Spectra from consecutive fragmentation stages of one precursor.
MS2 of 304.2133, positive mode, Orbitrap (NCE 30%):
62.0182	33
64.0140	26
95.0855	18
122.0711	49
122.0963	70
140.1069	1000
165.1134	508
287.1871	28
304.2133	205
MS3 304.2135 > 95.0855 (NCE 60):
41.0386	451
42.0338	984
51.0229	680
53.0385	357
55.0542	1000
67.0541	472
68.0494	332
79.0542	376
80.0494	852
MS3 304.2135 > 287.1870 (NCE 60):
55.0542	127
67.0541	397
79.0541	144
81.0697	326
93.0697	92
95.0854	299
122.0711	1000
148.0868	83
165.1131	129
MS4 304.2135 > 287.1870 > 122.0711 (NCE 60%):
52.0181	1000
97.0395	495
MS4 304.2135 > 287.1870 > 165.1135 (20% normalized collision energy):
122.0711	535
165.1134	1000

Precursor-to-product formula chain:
C16H26N5O+ -(C9H15N5O)-> C7H11+
C16H26N5O+ -(H3N)-> C16H23N4O+ -(C10H15NO)-> C6H8N3+
C16H26N5O+ -(H3N)-> C16H23N4O+ -(C8H10O)-> C8H13N4+
{"adduct": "[M+H]+", "formula": "C16H25N5O", "smiles": "O=C(CCC1CCNCC1)N1CCN(c2cnccn2)CC1"}
